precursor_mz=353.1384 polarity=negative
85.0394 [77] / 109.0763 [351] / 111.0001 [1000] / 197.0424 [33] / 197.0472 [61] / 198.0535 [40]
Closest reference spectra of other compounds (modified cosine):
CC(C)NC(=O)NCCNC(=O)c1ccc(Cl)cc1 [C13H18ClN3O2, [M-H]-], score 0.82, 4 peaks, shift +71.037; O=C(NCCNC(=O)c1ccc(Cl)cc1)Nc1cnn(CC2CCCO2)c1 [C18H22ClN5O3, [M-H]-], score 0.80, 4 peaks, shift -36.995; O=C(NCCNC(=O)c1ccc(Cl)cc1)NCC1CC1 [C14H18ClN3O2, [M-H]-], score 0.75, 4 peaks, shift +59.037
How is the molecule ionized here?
[M+HCOO]-
Candidate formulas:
C15H21ClN4O (-0.6 ppm), C20H20O3 (-3.4 ppm), C13H25O6P (+4.3 ppm), C8H17F5N6O (+5.8 ppm); 35 CHNOPSFCl formulas within 10 ppm
Formula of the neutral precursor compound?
C15H21ClN4O
Can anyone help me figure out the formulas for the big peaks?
111.0001 C6H4Cl-, 109.0763 C6H9N2-
Output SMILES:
NC(=NCCNC(=O)c1ccc(Cl)cc1)NCC1CCC1
Instrument:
Bruker timsTOF Pro 2
Energy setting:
60 eV
CCS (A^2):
188.5
